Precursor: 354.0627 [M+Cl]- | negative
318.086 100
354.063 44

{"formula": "C13H13F4N3O2", "fragments": "318.086 C13H12F4N3O2-", "smiles": "O=C(CN1CCN(c2ccc(F)cc2)C1=O)NCC(F)(F)F", "instrument": "Orbitrap ID-X", "collision_energy": "15% (normalized)"}
